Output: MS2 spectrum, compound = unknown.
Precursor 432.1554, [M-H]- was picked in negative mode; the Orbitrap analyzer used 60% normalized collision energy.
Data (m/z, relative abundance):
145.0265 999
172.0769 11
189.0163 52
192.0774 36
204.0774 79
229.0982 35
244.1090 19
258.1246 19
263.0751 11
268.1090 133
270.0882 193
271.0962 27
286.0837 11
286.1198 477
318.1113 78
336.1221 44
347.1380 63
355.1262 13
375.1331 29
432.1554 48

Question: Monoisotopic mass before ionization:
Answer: 433.1613
Question: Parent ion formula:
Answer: C22H21F3N3O3-
Question: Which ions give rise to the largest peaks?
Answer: 347.1380 C19H18F3N2O-; 286.1198 C15H16N3O3-; 270.0882 C14H12N3O3-; 268.1090 C15H14N3O2-; 204.0774 C10H10N3O2-
Question: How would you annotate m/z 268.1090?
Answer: C15H14N3O2-
Question: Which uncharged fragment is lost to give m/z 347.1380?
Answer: C3H3NO2
Question: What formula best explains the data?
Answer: C22H22F3N3O3
Question: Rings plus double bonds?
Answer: 12
Question: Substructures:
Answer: ketone, aniline nitrogen, benzene ring, pyrimidine, trifluoromethyl
Question: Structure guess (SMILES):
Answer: Cn1c2c(c(=O)n(C)c1=O)C(c1ccc(C(F)(F)F)cc1)C1=C(CC(C)(C)CC1=O)N2
